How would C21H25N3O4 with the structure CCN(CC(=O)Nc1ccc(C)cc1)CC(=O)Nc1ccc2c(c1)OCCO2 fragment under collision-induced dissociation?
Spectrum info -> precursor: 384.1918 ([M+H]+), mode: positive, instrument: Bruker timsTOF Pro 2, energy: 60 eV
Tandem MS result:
strong (>30%): 120.081 [C8H10N+] 164.071 [C9H10NO2+]
medium (5-30%): 91.054 [C7H7+] 136.052 [C6H6N3O+]
weak (<5%): 93.070 [C7H9+] 108.045 [C6H6NO+] 136.040 [C7H6NO2+]
